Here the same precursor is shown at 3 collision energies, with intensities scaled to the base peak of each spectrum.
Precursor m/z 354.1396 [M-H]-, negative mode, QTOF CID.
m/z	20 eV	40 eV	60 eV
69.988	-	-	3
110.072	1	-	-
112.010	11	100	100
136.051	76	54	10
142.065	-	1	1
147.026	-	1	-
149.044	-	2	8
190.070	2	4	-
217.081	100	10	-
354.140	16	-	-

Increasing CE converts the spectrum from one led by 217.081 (C12H13N2S-) to one led by 112.010 (C4H4N2S-).
Q: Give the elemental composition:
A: C18H21N5OS
Q: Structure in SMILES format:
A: Cc1n[nH]c(C)c1NC(=O)Nc1nc(C)c(Cc2ccc(C)cc2)s1
